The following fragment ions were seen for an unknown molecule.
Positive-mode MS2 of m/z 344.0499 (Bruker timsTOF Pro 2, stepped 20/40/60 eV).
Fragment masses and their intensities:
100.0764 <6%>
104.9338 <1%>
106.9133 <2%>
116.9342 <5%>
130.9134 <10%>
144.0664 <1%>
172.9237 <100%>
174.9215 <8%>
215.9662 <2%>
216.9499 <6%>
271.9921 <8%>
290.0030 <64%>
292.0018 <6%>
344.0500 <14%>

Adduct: [M+H]+
Formula: C14H18BrNO4
Smiles: O=C(c1ccoc1Br)N1CCOC(COCC2CC2)C1
